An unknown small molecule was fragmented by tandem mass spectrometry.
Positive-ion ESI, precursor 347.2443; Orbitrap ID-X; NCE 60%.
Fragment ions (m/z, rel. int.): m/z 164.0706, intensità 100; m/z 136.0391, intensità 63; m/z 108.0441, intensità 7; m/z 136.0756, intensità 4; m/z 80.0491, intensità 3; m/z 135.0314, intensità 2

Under [M+H]+, neutral M equals 347.2443 - 1.0073 = 346.2370 Da.
With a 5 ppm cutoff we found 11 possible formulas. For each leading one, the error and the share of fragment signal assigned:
C19H30N4O2 +0.4 ppm, 100%
C12H30N10S -1.6 ppm, 58%
C16H31FN4O3 -2.9 ppm, 3%
C14H31ClN8 +2.9 ppm, 95%
C12H27FN10O +4.9 ppm, 8%
The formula C19H30N4O2 best accounts for the observed fragments, at +0.4 ppm and RDBE 7.
Fragment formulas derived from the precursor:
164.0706 C9H10NO2+, loss of C10H21N3
136.0756 C8H10NO+, loss of C11H21N3O
136.0391 C7H6NO2+, loss of C12H25N3
108.0441 C6H6NO+, loss of C13H25N3O
80.0491 C5H6N+, loss of C14H25N3O2
Annotated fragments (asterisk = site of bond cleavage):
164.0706 *C(=O)c1ccc(N)c(OCC)c1
136.0756 *c1ccc(N)c(OCC)c1
136.0391 *Oc1cc(C(*)=O)ccc1N
108.0441 *Oc1cc(*)ccc1N
Formula C19H30N4O2 - structure CCOc1cc(C(=O)N2CCC(N3CCN(C)CC3)CC2)ccc1N.
